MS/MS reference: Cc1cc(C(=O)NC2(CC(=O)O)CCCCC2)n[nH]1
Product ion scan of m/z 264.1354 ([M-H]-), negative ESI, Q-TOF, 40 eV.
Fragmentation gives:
{"mz": [124.051, 81.046, 204.115, 106.041, 139.075], "abundance": [100, 19, 6, 6, 4]}
Ion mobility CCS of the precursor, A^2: 164.4
